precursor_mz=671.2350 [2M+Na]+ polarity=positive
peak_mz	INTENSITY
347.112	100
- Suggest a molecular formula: C17H16N4O3
- Assign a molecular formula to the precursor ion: C34H32N8NaO6+
- Key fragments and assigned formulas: 347.112 C17H16N4NaO3+
- Instrument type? Bruker timsTOF Pro 2
- CE: 40 eV
- Collision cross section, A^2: 251.9
